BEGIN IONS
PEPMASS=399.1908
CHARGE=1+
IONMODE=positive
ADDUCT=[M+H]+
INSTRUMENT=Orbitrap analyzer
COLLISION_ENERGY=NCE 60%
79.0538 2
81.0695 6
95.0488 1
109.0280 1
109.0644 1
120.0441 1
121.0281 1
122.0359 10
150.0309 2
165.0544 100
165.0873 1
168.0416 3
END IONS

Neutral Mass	398.1842
Fragments	165.0544 C9H9O3+; 122.0359 C7H6O2+; 81.0695 C6H9+
Formula	C22H26N2O5
Groups	amide, methoxy, carbamate, benzene ring
Smiles	c1ccc(C(=O)NC2CCCC(OC(=O)Nc3ccccc3)C2)c(OC)c1OC
